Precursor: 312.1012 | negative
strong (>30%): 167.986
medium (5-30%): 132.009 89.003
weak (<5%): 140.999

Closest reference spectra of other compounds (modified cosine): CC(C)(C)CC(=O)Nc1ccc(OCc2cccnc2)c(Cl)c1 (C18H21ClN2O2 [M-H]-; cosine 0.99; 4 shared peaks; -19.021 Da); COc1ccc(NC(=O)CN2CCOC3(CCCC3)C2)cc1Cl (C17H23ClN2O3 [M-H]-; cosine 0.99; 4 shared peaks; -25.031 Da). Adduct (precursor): [M-H]-. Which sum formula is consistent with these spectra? C15H20ClNO4. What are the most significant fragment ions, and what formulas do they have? 167.986 C7H3ClNO2-; 132.009 C7H2NO2-; 89.003 C6HO-. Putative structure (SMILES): O=C(COCCO)Nc1ccc(OC2CCCC2)c(Cl)c1. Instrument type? Bruker timsTOF Pro 2. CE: 60 eV. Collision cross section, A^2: 178.5.
